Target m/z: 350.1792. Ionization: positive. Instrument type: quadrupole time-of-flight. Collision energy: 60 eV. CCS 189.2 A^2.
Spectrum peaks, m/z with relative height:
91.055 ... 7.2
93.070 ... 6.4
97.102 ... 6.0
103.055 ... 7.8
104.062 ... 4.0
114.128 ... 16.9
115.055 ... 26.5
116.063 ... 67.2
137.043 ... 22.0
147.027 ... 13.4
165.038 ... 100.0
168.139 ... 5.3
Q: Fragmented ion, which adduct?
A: [M+H]+
Q: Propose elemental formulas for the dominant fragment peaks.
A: 165.038 C9H9OS+, 116.063 C9H8+, 115.055 C9H7+
Q: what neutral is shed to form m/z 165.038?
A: C10H19NO2
Q: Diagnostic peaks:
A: 91.055 = benzyl/tropylium
Q: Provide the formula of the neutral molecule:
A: C19H27NO3S
Q: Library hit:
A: 3-(2,3-dihydro-1H-indene-5-sulfonyl)-1-[2-(propan-2-yl)pyrrolidin-1-yl]propan-1-one
Q: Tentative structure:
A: S(=O)(=O)(CCC(=O)N1CCCC1C(C)C)c1ccc2c(c1)CCC2
